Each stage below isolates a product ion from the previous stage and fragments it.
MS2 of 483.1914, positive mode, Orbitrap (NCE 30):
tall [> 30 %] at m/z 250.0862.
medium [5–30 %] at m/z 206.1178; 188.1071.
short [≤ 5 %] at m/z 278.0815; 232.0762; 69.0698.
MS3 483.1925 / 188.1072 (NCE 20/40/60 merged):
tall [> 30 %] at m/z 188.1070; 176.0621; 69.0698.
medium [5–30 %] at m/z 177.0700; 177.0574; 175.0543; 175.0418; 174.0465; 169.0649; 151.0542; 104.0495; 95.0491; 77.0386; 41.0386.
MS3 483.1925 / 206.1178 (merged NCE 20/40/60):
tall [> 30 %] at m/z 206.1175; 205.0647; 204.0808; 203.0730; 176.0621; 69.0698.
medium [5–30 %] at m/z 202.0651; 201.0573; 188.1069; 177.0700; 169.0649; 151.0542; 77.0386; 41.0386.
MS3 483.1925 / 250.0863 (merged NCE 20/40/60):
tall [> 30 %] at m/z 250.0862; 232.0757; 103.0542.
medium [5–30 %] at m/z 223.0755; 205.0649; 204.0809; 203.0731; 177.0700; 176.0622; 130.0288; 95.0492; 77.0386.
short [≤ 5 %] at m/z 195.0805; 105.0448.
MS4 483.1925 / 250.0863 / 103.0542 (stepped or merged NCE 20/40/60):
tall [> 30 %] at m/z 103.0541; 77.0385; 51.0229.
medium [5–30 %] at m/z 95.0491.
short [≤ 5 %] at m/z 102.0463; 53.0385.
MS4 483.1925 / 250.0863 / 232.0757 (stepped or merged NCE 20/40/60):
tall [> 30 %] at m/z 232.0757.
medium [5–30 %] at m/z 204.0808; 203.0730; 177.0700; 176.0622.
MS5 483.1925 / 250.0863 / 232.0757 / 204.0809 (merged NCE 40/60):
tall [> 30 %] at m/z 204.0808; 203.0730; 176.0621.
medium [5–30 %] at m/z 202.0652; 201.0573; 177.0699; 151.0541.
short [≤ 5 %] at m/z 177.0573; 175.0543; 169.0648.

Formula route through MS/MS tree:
C29H27N2O5+, minus C17H13NO4 gives C12H14NO+
C29H27N2O5+, minus C17H11NO3 gives C12H16NO2+
C29H27N2O5+, minus C13H15NO3 gives C16H12NO2+, minus C8H5NO2 gives C8H7+
C29H27N2O5+, minus C13H15NO3 gives C16H12NO2+, minus H2O gives C16H10NO+, minus CO gives C15H10N+
ADDUCT	[M+H]+
FORMULA	C29H26N2O5
SMILES	CC1(C)CN(c2ccccc2)C(=O)C1OC(=O)C(Cc1ccccc1)N1C(=O)c2ccccc2C1=O
